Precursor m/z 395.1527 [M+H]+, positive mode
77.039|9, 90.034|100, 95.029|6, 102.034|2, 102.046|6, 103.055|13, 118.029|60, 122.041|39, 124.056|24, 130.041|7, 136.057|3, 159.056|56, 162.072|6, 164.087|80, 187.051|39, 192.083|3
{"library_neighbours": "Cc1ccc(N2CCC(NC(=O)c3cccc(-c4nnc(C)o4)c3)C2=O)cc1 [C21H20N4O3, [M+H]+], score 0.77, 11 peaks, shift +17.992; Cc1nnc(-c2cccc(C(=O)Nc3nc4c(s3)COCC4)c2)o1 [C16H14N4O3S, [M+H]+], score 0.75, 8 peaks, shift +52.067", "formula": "C21H19FN4O3", "precursor_ion": "C21H20FN4O3+", "groups": "amide, lactam, benzene ring, aryl fluoride", "smiles": "Cc1nnc(-c2cccc(C(=O)NC3CCCN(c4ccccc4F)C3=O)c2)o1", "instrument": "Bruker timsTOF Pro 2", "collision_energy": "60 eV", "ccs": "200.0"}
